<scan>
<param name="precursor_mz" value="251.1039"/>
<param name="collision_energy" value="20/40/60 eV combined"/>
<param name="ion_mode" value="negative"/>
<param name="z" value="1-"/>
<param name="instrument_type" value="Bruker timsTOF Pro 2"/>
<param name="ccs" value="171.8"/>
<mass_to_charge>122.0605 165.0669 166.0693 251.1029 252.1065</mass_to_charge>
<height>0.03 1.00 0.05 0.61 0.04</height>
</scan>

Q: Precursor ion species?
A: [M-H]-
Q: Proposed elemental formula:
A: C12H16N2O4
Q: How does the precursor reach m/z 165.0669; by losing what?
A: C4H6O2
Q: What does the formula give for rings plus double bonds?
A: 6
Q: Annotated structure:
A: COCc1cncc(C(=O)NCC(C)C(=O)O)c1
